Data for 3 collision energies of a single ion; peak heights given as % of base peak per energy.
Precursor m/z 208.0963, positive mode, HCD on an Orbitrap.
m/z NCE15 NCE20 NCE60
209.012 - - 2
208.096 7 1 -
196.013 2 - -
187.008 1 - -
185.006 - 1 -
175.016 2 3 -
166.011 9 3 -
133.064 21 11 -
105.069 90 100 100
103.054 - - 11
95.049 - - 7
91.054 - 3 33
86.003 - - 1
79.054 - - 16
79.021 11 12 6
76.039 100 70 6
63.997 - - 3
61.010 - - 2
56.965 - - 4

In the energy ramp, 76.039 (C2H6NO2+) starts as the base peak and 105.069 (C8H9+) ends as it.
Question: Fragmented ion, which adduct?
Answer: [M+H]+
Question: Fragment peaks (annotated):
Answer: 133.064 C9H9O+; 105.069 C8H9+; 103.054 C8H7+; 91.054 C7H7+; 79.054 C6H7+; 76.039 C2H6NO2+
Question: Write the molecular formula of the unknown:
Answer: C11H13NO3
Question: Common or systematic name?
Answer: Phenylpropionylglycine
Question: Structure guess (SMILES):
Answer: OC(=O)CNC(=O)CCc1ccccc1
